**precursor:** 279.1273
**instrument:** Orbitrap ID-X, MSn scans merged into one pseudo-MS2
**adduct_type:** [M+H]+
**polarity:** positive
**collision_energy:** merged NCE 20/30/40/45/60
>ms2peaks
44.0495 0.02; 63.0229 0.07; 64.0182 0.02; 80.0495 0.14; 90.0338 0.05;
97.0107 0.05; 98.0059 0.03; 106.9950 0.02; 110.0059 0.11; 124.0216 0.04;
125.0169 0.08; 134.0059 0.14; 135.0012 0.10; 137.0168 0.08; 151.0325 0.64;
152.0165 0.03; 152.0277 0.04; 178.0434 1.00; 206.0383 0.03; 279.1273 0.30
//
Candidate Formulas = C13H18N4OS (-0.4 ppm), C13H24ClO2P (-0.8 ppm), C14H24Cl2O (-1.4 ppm), C11H20FN2O3P (+1.7 ppm); 10 CHNOPSFCl formulas within 5 ppm
Formula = C13H18N4OS
Groups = amide, thiophene, pyrimidine
Smiles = CC(Nc1ncnc2ccsc12)C(=O)NC(C)(C)C
